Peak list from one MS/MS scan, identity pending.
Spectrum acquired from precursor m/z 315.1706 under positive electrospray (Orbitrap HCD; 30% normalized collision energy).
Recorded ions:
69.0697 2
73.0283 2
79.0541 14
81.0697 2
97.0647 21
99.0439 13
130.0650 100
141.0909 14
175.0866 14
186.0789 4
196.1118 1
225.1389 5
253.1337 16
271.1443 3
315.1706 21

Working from [M+H]+: M = 315.1706 - 1.0073 = 314.1633 Da.
With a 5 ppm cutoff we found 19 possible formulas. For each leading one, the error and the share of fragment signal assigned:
C18H22N2O3 +0.9 ppm, 100%
C8H20F2N8O3 +2.2 ppm, 91%
C12H23N6O2P +4.2 ppm, 98%
Since C18H22N2O3 explains more fragment intensity than any rival, it was chosen (+0.9 ppm, RDBE 9).
Sub-formulas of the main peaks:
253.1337 C16H17N2O+, loss of C2H6O2
141.0909 C8H13O2+, loss of C10H10N2O
130.0650 C9H8N+, loss of C9H15NO3
97.0647 C6H9O+, loss of C12H14N2O2
79.0541 C6H7+, loss of C12H16N2O3
This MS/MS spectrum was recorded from O=C(Cn1ccc2ccccc21)NC1CCC2OCCOC2C1, which has the formula C18H22N2O3.
